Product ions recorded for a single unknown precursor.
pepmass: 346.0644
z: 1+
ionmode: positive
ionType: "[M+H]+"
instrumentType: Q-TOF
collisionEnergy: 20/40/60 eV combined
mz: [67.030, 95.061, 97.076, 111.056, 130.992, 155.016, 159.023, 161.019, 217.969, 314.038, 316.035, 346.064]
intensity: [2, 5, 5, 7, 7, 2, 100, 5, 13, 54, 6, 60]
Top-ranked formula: C11H15N5O4S2
Give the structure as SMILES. CCn1cc(S(=O)(=O)Nc2nnc(CCC(=O)OC)s2)cn1
